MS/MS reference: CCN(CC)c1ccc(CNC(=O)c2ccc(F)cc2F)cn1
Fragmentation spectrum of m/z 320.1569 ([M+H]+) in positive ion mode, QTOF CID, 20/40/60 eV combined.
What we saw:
mz <- c(80.0498, 92.0500, 95.0611, 107.0611, 113.0208, 119.0611, 122.0720, 123.0925, 135.0925, 141.0155, 163.1236, 276.0945, 292.1256, 320.1576)
intensity <- c(5, 2, 4, 22, 3, 4, 4, 3, 30, 27, 11, 13, 11, 100)
Ion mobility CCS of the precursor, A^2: 179.0
